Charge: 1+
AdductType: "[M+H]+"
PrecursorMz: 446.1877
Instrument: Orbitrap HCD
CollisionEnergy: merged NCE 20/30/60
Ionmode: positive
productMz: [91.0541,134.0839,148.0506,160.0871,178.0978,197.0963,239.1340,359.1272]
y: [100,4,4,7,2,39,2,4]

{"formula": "C26H24FN3O3", "precursor_ion": "C26H25FN3O3+", "smiles": "O=C(O)c1cnc(CN(Cc2ccc(F)cc2)Cc2ccc(OCc3ccccc3)cc2)[nH]1"}
